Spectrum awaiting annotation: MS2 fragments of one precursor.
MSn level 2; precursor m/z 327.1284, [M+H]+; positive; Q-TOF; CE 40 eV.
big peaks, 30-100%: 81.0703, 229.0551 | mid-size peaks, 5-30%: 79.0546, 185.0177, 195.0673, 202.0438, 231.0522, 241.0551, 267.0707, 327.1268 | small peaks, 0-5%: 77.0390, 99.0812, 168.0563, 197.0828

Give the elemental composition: C17H18N4OS. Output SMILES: c1ccc(-n2ncc3c(SCC4CCCCO4)ncnc32)cc1.
